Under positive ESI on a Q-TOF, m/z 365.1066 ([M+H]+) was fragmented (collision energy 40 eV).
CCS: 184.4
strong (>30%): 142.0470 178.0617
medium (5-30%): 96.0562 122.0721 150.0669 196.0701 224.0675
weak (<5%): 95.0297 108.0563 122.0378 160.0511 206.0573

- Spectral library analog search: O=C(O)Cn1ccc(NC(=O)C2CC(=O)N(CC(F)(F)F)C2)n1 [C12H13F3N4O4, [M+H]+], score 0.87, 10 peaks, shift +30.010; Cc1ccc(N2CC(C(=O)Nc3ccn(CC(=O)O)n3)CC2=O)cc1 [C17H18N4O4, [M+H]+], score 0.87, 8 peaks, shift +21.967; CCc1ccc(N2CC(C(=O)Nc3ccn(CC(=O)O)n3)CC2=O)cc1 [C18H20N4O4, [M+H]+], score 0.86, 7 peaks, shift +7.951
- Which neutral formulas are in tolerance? C16H14F2N4O4 (+2.8 ppm), C18H20O6S (+3.5 ppm), C15H16N4O7 (-7.1 ppm); 128 CHNOPSFCl formulas within 10 ppm
- Identify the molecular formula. C16H14F2N4O4
- Major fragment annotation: 224.0675 C9H10N3O4+, 196.0701 C8H10N3O3+, 142.0470 C7H6F2N+
- Functional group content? carboxylic acid; amide; lactam; benzene ring; pyrazole; aryl fluoride
- Structure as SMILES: O=C(O)Cn1ccc(NC(=O)C2CC(=O)N(c3ccc(F)cc3F)C2)n1
